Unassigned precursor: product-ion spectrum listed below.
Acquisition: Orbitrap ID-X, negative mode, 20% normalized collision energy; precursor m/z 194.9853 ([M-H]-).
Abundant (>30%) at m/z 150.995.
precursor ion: C9H4ClO3-
neutral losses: CO2 (carbon dioxide) to 150.995
formula: C9H5ClO3
smiles: O=C(O)c1oc2ccccc2c1Cl
